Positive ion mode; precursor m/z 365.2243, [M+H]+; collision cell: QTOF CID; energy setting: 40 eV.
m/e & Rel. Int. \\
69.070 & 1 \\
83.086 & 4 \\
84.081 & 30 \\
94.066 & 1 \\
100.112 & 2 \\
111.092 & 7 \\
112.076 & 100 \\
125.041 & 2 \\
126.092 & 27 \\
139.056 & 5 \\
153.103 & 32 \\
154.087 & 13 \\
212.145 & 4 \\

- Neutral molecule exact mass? 364.2162
- Which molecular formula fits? C20H29FN2O3
- Molecular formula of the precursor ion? C20H30FN2O3+
- Exercise: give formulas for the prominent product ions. 154.087 C8H12NO2+, 126.092 C7H12NO+, 112.076 C6H10NO+, 111.092 C6H11N2+, 84.081 C5H10N+
- Functional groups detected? amide; benzene ring; piperidine; aryl fluoride
- Any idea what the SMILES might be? O=C(NC(COc1ccccc1F)C(C)(C)C)C1CCCN(C(C)=O)C1
